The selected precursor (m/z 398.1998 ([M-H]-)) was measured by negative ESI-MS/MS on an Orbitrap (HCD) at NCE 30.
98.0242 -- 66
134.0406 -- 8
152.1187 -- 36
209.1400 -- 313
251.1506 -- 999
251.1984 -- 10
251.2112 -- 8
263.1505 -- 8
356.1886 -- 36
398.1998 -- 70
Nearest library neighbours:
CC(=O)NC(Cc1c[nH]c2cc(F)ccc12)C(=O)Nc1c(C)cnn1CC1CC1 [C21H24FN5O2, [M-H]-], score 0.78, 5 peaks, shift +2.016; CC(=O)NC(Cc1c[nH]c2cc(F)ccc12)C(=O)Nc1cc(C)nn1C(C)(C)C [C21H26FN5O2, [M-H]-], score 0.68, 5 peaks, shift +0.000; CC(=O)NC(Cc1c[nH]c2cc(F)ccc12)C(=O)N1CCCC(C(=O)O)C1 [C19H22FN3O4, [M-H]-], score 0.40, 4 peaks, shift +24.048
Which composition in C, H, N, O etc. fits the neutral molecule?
C21H26FN5O2
What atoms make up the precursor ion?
C21H25FN5O2-
What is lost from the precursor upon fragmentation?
C2H2O (ketene) to 356.1886
Assigned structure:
CC(=O)NC(Cc1c[nH]c2cc(F)ccc12)C(=O)Nc1cc(CC(C)(C)C)[nH]n1
